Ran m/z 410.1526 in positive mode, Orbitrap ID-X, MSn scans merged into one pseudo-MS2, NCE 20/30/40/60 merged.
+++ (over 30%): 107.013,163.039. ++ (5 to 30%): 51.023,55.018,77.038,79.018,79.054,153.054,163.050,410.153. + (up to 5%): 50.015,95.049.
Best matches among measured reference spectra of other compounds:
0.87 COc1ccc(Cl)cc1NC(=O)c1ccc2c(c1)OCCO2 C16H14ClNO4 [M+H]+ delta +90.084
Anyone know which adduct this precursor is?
[M+H]+
Formula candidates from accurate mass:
C22H23N3O3S (-1.7 ppm), C17H26F2NO6P (-3.1 ppm), C30H19NO (-3.3 ppm), C15H23N9OS2 (-3.4 ppm), C20H22F3N3OS (+4.3 ppm); 73 CHNOPSFCl formulas within 5 ppm
Formula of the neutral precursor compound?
C22H23N3O3S
Fragment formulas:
163.039 C9H7O3+, 107.013 C6H3O2+, 55.018 C3H3O+
Detected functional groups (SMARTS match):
amide; benzene ring; piperazine; thiazole
Deduced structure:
Cc1cc(C)c2sc(N3CCN(C(=O)c4ccc5c(c4)OCCO5)CC3)nc2c1
